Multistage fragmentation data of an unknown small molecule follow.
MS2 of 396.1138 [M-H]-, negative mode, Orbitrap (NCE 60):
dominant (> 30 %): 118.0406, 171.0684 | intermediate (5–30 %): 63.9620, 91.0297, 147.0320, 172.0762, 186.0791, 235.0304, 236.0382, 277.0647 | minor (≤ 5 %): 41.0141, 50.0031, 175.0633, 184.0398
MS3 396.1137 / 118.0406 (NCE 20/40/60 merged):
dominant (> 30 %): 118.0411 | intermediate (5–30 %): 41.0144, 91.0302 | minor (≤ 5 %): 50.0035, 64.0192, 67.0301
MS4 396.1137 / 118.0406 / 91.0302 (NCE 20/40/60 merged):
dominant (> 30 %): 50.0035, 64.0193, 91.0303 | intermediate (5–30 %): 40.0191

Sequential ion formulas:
C19H18N5O3S-, minus C13H14N2O3S gives C6H4N3-, minus CHN gives C5H3N2-
Q: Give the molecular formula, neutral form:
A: C19H19N5O3S
Q: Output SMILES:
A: CC(NS(=O)(=O)c1cc2c3c(c1)CC(=O)N3CCC2)c1nnc2ccccn12
